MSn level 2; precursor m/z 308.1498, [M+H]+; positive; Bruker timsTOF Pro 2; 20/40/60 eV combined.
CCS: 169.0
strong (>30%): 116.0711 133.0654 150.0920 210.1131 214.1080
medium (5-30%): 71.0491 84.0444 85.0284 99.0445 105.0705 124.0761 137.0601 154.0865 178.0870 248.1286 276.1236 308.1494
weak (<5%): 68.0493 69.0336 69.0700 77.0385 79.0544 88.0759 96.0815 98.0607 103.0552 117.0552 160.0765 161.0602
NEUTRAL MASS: 307.1420
FORMULA: C16H21NO5
FRAGMENTS: 214.1080 C10H16NO4+; 210.1131 C11H16NO3+; 150.0920 C9H12NO+; 133.0654 C9H9O+; 116.0711 C5H10NO2+
SMILES: c1ccccc1OCC(C)(NC(=O)C1CCOC1)C(=O)OC
